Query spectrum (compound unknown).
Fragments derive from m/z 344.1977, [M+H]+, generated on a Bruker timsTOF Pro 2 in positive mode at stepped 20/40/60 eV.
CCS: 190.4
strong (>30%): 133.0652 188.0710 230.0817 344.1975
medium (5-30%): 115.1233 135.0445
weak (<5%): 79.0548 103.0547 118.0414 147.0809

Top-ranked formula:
C19H25N3O3
Anyone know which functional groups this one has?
amide; methoxy; tertiary amine; benzene ring; piperazine
Top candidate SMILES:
CCN1CCN(C(=O)CCc2ncc(-c3ccc(OC)cc3)o2)CC1
